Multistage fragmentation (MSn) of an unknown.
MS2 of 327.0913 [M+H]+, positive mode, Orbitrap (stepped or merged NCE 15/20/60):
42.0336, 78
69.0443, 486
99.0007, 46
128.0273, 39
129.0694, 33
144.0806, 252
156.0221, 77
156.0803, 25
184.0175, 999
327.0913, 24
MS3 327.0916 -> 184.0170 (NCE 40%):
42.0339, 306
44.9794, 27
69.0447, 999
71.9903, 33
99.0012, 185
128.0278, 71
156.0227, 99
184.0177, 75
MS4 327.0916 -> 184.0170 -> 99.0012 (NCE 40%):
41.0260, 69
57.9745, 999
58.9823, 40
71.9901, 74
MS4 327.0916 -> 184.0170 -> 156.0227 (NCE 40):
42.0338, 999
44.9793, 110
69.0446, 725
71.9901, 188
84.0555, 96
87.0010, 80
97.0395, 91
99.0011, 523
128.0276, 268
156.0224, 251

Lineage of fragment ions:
C16H15N4O2S+ -(C10H9N)-> C6H6N3O2S+ -(CO)-> C5H6N3OS+
formula	C16H14N4O2S
smiles	Cc1n[nH]c(SCC(=O)Nc2ccc3ccccc3c2)nc1=O
